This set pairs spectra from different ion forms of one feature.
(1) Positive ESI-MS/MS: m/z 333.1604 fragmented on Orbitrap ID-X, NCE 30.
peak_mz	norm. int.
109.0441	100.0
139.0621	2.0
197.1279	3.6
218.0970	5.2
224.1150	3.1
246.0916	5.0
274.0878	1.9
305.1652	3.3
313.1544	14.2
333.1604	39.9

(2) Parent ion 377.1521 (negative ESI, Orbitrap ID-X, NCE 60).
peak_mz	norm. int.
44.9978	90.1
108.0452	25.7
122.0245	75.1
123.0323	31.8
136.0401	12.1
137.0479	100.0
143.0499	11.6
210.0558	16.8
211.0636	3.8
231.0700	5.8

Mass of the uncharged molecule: 332.1531 from 333.1604 as [M+H]+, 332.1539 from 377.1521 as [M+HCOO]-.
Formula	C18H21FN2O3
Fragments	from the [M+HCOO]- precursor, 210.0558 C13H8NO2-, 137.0479 C7H7NO2-, 123.0323 C6H5NO2-, 122.0245 C6H4NO2-, 108.0452 C6H6NO-
Smiles	Cc1cc(=O)c(OCc2ccccc2F)cn1CC(=O)NC(C)C
